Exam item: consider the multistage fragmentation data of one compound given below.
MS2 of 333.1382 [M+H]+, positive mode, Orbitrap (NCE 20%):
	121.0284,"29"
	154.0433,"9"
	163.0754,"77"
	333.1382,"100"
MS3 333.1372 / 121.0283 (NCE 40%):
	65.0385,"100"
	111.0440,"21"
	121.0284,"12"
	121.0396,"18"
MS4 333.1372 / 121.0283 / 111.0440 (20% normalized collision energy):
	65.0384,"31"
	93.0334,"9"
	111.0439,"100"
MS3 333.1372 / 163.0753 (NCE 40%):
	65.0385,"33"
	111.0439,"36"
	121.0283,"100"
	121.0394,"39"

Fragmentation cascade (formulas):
C16H21N4O2S+, minus C9H16N4S gives C7H5O2+
C16H21N4O2S+, minus C6H10N4S gives C10H11O2+
Determine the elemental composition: C16H20N4O2S
Enter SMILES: Cc1nnc(N2CC(NC(=O)c3ccc(OC(C)C)cc3)C2)s1
